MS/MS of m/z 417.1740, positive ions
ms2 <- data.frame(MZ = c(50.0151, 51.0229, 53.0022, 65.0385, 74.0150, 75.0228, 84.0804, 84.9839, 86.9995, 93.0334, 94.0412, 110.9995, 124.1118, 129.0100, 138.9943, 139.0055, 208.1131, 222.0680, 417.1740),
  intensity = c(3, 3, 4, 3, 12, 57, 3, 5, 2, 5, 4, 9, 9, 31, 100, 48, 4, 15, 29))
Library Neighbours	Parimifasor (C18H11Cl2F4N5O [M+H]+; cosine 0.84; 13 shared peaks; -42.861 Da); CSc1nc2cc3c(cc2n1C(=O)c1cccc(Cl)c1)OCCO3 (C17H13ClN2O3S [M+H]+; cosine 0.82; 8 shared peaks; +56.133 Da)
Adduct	[M+H]+
Candidate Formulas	C23H26ClFN2O2 (+0.1 ppm), C18H29ClF4N2S (-2.1 ppm), C17H26F5N2O2P (+3.6 ppm); 77 CHNOPSFCl formulas within 5 ppm
Formula	C23H26ClFN2O2
Smiles	O=C(c1ccc(Cl)cc1)N1CCC(N2CCC(Oc3ccccc3F)CC2)CC1
Instrument	Orbitrap ID-X, MSn scans merged into one pseudo-MS2
Collision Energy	merged NCE 20/40/45/60
